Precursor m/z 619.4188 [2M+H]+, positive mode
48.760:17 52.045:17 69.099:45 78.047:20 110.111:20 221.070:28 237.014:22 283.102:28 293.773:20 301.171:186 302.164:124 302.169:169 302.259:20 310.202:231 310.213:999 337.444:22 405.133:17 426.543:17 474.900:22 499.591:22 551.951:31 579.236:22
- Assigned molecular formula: C16H27N3O3
- Peak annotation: 310.213 C16H28N3O3+
- What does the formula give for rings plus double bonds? 5
- Name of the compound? 1-{1-[2-(cyclohexyloxy)acetyl]piperidin-3-yl}imidazolidin-2-one
- Output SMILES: O=C(COC1CCCCC1)N1CCCC(N2CCNC2=O)C1
- Instrument: Bruker timsTOF Pro 2
- Collision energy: 20 eV
- CCS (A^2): 256.9
